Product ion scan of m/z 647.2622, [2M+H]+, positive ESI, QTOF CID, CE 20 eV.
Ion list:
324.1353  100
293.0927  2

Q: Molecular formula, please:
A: C18H17N3O3
Q: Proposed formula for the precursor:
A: C36H35N6O6+
Q: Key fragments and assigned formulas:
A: 324.1353 C18H18N3O3+
Q: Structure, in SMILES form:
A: CNC(=O)c1cccc(OCc2nc(-c3cccc(C)c3)no2)c1
